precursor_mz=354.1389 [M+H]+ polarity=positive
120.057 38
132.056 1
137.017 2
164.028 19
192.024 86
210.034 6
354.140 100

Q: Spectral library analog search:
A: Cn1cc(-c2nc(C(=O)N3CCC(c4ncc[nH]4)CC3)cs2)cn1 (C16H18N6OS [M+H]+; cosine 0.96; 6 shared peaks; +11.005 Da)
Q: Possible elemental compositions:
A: C18H19N5OS (+1.7 ppm), C14H25Cl2F4N (+4.5 ppm), C20H20ClN3O (+6.0 ppm); 67 CHNOPSFCl formulas within 10 ppm
Q: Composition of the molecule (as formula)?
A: C18H19N5OS
Q: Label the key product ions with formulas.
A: 192.024 C8H6N3OS+; 164.028 C7H6N3S+
Q: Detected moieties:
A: amide; pyridine; piperidine; pyrazole; thiazole
Q: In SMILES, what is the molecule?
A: Cn1cc(-c2nc(C(=O)N3CCC(c4ccncc4)CC3)cs2)cn1
Q: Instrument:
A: Bruker timsTOF Pro 2
Q: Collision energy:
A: 20/40/60 eV combined
Q: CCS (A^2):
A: 186.7
